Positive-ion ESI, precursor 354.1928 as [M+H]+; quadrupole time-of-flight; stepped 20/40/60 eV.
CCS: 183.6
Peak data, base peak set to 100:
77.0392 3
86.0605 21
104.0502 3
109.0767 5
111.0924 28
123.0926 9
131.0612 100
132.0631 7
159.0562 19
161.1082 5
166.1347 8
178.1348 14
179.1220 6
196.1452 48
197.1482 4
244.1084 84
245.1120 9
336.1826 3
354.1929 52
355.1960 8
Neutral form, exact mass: 353.1852
Which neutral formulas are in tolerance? C10H25FN9O2P (+0.7 ppm), C19H23N5O2 (+1.0 ppm), C11H24F5N5O2 (+1.4 ppm), C14H23F4N5O (+4.7 ppm), C16H33ClNO3P (-8.9 ppm); 34 CHNOPSFCl formulas within 10 ppm
Identify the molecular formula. C19H23N5O2
What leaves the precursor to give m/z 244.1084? C6H10N2
Report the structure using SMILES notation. Cc1nn(C)c(C)c1C1OCCC1NC(=O)Cc1ccc2[nH]ncc2c1
